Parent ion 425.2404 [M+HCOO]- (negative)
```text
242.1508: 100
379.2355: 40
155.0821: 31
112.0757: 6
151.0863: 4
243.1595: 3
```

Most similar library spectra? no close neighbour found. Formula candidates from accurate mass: C19H32N4O4 (-0.4 ppm), C17H37FN4S2 (-5.7 ppm), C16H36N4O4S (-9.3 ppm); 33 CHNOPSFCl formulas within 10 ppm. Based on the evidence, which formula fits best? C19H32N4O4. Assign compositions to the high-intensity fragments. 379.2355 C19H31N4O4-; 242.1508 C11H20N3O3-; 155.0821 C7H11N2O2-; 151.0863 C8H11N2O-; 112.0757 C6H10NO-. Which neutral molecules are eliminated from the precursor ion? CH2O2 (formic acid from the adduct) to 379.2355. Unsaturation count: 6. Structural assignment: C1COCCN1C1(CNC(=O)NC2CC(=O)N3CCCCC23)CCOCC1. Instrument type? Bruker timsTOF Pro 2. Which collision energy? 40 eV. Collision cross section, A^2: 204.0.
